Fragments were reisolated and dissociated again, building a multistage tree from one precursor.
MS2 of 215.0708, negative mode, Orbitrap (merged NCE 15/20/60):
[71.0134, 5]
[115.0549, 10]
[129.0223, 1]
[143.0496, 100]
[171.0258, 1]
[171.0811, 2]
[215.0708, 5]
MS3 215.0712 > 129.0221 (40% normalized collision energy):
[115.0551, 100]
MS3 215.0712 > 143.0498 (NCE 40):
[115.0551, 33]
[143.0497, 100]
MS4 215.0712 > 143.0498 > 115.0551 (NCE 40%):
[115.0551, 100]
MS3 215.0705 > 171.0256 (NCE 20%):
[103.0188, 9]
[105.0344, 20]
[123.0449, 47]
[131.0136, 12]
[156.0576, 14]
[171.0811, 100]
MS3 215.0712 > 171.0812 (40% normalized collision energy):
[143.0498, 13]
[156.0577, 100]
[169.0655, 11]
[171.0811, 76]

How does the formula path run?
C13H11O3- -(C3H4O2)-> C10H7O- -(CO)-> C9H7-
C13H11O3- -(CO2)-> C12H11O-
Question: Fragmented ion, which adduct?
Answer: [M-H]-
Question: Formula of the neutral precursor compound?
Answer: C13H12O3
Question: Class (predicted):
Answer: Benzenoids > Benzene and substituted derivatives
Question: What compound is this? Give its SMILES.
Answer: CC(Oc1ccc2ccccc2c1)C(=O)O
Question: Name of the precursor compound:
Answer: (2S)-2-(naphthalen-2-yloxy)propanoic acid
